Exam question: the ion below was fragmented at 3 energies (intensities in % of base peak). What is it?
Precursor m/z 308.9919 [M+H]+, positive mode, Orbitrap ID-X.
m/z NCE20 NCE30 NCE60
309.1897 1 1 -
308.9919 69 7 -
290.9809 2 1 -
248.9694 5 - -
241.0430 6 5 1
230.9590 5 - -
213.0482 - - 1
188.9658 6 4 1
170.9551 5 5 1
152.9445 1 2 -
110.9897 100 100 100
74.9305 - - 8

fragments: 110.9897 C5H3OS+
formula: C13H9ClN2OS2
smiles: Cc1cc2sc(NC(=O)c3cccs3)nc2cc1Cl
